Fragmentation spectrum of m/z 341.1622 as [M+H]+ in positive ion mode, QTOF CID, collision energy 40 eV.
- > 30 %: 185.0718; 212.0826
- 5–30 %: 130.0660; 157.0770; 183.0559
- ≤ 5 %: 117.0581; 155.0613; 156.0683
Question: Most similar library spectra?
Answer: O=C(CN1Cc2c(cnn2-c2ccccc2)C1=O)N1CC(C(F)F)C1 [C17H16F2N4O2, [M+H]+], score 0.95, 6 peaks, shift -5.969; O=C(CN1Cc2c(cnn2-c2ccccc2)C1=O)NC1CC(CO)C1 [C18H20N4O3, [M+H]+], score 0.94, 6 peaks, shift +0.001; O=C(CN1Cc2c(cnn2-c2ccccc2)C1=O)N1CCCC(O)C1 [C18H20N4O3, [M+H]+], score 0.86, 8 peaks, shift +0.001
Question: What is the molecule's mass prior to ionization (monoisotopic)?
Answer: 340.1535
Question: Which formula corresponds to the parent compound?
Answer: C18H20N4O3
Question: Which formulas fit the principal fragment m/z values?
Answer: 212.0826 C12H10N3O+; 185.0718 C11H9N2O+; 183.0559 C11H7N2O+
Question: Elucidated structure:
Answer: C1(=O)c2cnn(-c3ccccc3)c2CN1CC(=O)N1CCC1COC
